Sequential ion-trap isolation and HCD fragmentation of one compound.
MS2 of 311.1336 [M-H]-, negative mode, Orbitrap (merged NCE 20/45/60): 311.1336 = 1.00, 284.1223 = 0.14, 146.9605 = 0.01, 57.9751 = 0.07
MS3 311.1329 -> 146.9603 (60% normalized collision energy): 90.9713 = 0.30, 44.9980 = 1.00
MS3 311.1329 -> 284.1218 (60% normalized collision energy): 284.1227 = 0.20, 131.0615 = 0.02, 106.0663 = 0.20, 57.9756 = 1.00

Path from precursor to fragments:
C17H19N4S- -(CHN)-> C16H18N3S-
Write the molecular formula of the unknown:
C17H20N4S
Propose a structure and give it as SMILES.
Cc1cccc(NC2=NC(=S)N(CC#N)C23CCCCC3)c1
